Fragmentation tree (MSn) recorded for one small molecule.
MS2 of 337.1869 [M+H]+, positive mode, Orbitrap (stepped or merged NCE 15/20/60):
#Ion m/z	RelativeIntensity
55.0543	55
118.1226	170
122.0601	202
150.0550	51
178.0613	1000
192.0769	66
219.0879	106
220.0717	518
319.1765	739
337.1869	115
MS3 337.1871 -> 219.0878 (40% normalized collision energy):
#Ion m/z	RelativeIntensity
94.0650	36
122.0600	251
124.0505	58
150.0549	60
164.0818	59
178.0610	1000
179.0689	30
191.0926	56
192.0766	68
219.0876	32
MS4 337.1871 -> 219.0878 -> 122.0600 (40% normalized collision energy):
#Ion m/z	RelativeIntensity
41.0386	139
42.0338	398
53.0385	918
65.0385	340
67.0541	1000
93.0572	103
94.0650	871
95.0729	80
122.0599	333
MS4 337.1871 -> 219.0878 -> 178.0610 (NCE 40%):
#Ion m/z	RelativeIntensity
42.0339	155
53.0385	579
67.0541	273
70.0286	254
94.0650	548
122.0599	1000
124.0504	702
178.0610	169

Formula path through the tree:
C16H25N4O4+ -(C6H14O2)-> C10H11N4O2+ -(C3H3N3O)-> C7H8NO+
C16H25N4O4+ -(C6H14O2)-> C10H11N4O2+ -(C2H3N)-> C8H8N3O2+
- Give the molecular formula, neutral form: C16H24N4O4
- Which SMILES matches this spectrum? CCC(C)C(CO)NC(=O)CCc1c(C)[nH]c2cc(=O)[nH]n2c1=O
